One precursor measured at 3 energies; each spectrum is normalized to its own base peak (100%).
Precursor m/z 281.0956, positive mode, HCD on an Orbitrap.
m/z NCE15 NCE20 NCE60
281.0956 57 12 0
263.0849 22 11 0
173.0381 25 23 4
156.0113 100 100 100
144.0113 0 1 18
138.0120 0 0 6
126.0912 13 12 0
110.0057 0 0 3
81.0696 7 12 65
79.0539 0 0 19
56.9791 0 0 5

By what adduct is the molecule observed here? [M+H]+
Main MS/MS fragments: 263.0849 C13H15N2O2S+, 173.0381 C6H9N2O2S+, 156.0113 C6H6NO2S+, 144.0113 C5H6NO2S+, 126.0912 C7H12NO+, 81.0696 C6H9+, 79.0539 C6H7+
Neutral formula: C13H16N2O3S
Structure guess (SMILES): s1cc(C(=O)O)nc1CCNC(=O)C1CC=CCC1
